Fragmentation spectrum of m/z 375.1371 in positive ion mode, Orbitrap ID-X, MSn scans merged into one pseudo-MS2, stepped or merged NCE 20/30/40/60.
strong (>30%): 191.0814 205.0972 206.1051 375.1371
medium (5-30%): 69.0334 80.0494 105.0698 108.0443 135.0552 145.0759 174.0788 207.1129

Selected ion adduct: [M+H]+
What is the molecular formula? C19H22N2O4S
Report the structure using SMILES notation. COc1ccc(NS(=O)(=O)CCc2ccccc2)cc1N1CCCC1=O
